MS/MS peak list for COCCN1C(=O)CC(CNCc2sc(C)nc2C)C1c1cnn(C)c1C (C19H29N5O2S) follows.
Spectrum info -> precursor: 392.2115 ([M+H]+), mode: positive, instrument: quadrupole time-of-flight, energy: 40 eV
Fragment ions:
DOMINANT [>30%]:
126.0381 [C6H8NS+]
INTERMEDIATE [5-30%]:
142.0873 [C7H12NO2+], 238.1555 [C12H20N3O2+], 135.0929 [C8H11N2+], 155.0649 [C7H11N2S+], 85.0113, 163.0878 [C9H11N2O+], 128.0339, 206.1290 [C11H16N3O+]
MINOR [<5%]:
110.0609 [C6H8NO+], 154.0870 [C8H12NO2+], 109.0769 [C6H9N2+]
